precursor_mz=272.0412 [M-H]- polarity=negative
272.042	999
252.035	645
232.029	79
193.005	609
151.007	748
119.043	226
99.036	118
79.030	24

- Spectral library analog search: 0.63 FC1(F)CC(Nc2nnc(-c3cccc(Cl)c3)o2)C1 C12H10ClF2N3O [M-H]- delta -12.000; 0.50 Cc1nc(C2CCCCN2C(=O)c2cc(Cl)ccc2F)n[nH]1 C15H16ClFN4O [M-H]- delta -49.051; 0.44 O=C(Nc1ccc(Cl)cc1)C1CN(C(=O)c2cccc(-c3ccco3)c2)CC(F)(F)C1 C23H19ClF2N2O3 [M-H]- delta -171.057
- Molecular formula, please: C11H10ClF2N3O
- Which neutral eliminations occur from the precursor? FH (hydrogen fluoride) to 252.035
- Putative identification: 5-(3-chlorophenyl)-N-(2,2-difluoropropyl)-1,3,4-oxadiazol-2-amine
- Structural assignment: CC(F)(F)CNc1nnc(-c2cccc(Cl)c2)o1
- Instrument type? Bruker timsTOF Pro 2
- CE: 20 eV
- CCS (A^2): 159.4
